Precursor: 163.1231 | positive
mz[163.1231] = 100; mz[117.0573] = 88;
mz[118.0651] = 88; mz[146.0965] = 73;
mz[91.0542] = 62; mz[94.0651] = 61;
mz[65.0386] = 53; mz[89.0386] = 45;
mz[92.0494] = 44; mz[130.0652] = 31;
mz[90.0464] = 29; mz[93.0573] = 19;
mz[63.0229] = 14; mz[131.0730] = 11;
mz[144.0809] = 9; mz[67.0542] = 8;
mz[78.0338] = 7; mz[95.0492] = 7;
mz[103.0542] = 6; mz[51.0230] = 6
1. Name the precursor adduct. [M+H]+
2. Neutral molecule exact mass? 162.1157
3. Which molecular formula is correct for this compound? C10H14N2
4. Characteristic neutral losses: H3N (ammonia) to 146.0965
5. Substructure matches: secondary amine, pyridine, piperidine
6. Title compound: 3-(piperidin-2-yl)pyridine
7. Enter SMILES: c1cncc(C2CCCCN2)c1
8. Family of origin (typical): Solanaceae
9. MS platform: Orbitrap ID-X, MSn scans merged into one pseudo-MS2
10. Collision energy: NCE 20/40/45/60 merged
